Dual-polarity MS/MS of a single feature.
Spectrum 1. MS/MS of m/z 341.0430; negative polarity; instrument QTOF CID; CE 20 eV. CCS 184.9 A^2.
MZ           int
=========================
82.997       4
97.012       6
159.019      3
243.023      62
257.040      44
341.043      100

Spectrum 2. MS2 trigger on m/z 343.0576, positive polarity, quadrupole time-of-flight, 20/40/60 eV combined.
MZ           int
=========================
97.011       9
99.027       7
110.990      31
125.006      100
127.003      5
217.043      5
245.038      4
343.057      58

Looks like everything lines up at 342.0503 from 341.0430 as [M-H]-; 342.0503 from 343.0576 as [M+H]+ neutral.
FORMULA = C17H14N2O2S2
FRAGMENTS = from the [M-H]- precursor, 257.040 C13H9N2O2S-, 243.023 C12H7N2O2S-, 159.019 C8H3N2O2-, 97.012 C5H5S-, 82.997 C4H3S-
SMILES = Cc1ccsc1C(=O)Nc1ccc(NC(=O)c2cccs2)cc1
